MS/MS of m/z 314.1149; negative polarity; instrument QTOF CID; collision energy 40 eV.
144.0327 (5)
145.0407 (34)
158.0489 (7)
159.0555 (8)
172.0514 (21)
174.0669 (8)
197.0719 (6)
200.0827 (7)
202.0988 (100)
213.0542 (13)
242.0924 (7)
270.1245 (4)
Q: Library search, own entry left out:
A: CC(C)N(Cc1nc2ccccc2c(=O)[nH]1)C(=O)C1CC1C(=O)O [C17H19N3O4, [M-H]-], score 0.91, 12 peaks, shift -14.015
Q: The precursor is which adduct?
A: [M-H]-
Q: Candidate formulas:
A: C16H17N3O4 (+0.9 ppm), C11H18ClN7O2 (+3.6 ppm), C14H22FN3S2 (-5.5 ppm), C7H16F3N9S (+6.4 ppm); 44 CHNOPSFCl formulas within 10 ppm
Q: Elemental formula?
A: C16H17N3O4
Q: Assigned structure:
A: CCN(Cc1nc2ccccc2c(=O)[nH]1)C(=O)C1CC1C(=O)O
